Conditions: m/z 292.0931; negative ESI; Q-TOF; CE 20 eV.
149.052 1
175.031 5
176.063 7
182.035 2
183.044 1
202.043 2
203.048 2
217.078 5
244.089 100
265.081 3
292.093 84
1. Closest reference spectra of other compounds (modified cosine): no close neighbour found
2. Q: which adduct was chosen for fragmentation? [M-H]-
3. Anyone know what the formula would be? C14H16FN3OS
4. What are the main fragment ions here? 244.089 C13H11FN3O-, 217.078 C12H10FN2O-, 176.063 C9H7FN3-
5. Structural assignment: CSC(C)CC(=O)Nc1cnn(-c2ccccc2F)c1
